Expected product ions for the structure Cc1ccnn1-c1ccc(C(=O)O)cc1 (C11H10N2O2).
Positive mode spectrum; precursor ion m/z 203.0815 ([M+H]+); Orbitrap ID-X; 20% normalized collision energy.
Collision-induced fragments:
203.0815 ... 1.00
159.0917 ... 0.10
118.0651 ... 0.02
